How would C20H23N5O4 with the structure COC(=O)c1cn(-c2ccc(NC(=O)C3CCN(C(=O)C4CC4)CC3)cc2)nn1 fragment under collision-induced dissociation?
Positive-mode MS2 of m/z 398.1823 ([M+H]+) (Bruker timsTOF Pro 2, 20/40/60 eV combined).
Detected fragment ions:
#Ion m/z	int	assignment
398.182	14.9	C20H24N5O4+
338.150	6.2
191.081	9.4
180.102	9.4	C10H14NO2+
159.056	12.6
152.107	18.5	C9H14NO+
131.061	4.2
112.076	100.0	C6H10NO+
110.061	3.0	C6H8NO+
94.066	5.2	C6H8N+
84.081	30.5	C5H10N+
69.034	7.1	C4H5O+
